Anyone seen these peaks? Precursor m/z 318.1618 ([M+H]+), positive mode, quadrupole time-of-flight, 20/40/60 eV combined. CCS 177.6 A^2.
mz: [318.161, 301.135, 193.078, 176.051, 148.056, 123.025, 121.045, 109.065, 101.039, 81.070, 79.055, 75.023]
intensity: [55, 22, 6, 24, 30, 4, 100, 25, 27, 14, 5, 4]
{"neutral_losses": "H3N (ammonia) to 301.135", "formula": "C17H20FN3O2", "rdbe": "9", "smiles": "NC(=O)C1CCCCC1NCc1coc(-c2cccc(F)c2)n1"}
